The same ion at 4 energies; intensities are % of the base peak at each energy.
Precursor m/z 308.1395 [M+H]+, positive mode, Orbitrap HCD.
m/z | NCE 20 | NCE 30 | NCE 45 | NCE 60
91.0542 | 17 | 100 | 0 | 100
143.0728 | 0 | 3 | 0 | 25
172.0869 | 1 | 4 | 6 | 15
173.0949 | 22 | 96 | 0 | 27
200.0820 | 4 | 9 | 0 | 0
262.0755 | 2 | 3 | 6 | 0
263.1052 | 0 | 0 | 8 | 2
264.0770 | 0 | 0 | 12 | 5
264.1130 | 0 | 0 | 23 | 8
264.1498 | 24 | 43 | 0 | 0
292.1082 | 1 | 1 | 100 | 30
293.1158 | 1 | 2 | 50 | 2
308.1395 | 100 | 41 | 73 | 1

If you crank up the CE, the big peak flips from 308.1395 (C18H18N3O2+) to 91.0542 (C7H7+).
1. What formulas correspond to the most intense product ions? 293.1158 C17H15N3O2+, 292.1082 C17H14N3O2+, 264.1498 C17H18N3+, 264.1130 C16H14N3O+, 172.0869 C10H10N3+, 143.0728 C10H9N+, 91.0542 C7H7+
2. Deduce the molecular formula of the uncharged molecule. C18H17N3O2
3. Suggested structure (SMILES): Cc1cc(NNC(=O)OCc2ccccc2)c2ccccc2n1
